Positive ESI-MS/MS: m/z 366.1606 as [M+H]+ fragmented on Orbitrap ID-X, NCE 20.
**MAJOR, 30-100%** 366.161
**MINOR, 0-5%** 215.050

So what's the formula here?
C21H20FN3O2
Peak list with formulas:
215.050 C13H8FO2+
Structure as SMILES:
Cc1nccn1CC1CN(C(=O)c2cccc(Oc3ccc(F)cc3)c2)C1
